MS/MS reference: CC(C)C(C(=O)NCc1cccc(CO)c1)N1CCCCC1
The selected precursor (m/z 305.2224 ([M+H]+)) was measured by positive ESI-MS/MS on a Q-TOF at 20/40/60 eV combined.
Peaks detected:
84.0811 ... 8 C5H10N+; 110.0969 ... 8 C7H12N+; 125.1204 ... 5 C8H15N+; 140.1439 ... 100 C9H18N+;
305.2230 ... 22 C18H29N2O2+
